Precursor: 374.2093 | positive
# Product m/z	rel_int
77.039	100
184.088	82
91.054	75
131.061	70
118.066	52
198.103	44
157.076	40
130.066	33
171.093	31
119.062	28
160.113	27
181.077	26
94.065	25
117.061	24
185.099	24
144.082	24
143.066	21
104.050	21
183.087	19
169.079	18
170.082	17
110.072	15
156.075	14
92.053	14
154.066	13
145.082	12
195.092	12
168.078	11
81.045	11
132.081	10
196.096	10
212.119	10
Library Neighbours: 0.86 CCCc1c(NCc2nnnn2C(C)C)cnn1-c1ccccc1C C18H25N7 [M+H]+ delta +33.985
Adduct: [M+H]+
Candidate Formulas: C21H23N7 (+1.4 ppm), C15H25F2N7O2 (-4.7 ppm), C12H31N5O6S (+6.7 ppm), C20H30F3NS (-8.3 ppm); 54 CHNOPSFCl formulas within 10 ppm
Formula: C21H23N7
Fragments: 198.103 C12H12N3+; 184.088 C11H10N3+; 157.076 C10H9N2+; 91.054 C7H7+; 77.039 C6H5+
Groups: benzene ring; pyrazole
Smiles: CCCc1c(NCc2nnnn2-c2ccccc2)cnn1-c1ccccc1C
Instrument: Bruker timsTOF Pro 2
Collision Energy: 60 eV
Ccs: 194.0
